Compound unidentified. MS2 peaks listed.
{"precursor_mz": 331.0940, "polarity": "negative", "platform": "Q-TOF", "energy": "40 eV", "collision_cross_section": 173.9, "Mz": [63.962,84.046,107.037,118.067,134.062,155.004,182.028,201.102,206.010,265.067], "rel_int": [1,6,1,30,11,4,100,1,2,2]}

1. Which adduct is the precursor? [M-H]-
2. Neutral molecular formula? C14H18F2N2O3S
3. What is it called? 1-{2-[(4-difluoromethanesulfonylphenyl)amino]propyl}pyrrolidin-2-one
4. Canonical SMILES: CC(CN1CCCC1=O)Nc1ccc(S(=O)(=O)C(F)F)cc1
